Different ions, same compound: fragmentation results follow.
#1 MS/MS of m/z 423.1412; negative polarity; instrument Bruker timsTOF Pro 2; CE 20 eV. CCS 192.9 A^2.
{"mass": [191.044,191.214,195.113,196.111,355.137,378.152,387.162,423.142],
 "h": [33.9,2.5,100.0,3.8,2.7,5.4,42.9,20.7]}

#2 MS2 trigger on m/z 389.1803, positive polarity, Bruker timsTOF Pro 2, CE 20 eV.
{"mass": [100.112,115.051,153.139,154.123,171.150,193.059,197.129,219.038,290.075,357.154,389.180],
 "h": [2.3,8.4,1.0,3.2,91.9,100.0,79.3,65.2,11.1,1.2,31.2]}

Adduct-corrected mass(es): 388.1718 from 423.1412 as [M+Cl]-, 388.1730 from 389.1803 as [M+H]+.
Neutral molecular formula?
C17H23F3N4O3
Annotate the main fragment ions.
from the [M+Cl]- precursor, 387.162 C17H22F3N4O3-; 195.113 C10H15N2O2-
Which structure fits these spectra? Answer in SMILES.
COc1cc(C(F)(F)F)ncc1NC(=O)NCCC(=O)NC1CCCCC1
